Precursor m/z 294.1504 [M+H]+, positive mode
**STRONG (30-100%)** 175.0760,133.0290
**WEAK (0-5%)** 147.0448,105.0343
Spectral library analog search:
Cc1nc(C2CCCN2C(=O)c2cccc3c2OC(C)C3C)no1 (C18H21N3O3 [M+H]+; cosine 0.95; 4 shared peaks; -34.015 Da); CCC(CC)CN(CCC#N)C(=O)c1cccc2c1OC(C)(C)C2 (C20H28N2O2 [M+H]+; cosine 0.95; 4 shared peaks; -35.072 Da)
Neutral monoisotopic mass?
293.1427
State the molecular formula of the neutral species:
C16H20FNO3
Moieties:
amide, alcohol, benzene ring, pyrrolidine
Structure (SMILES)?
CC1(C)COc2c(C(=O)N3CCC(F)(CO)C3)cccc21
Instrument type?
Bruker timsTOF Pro 2
CE:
40 eV
Collision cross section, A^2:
168.4
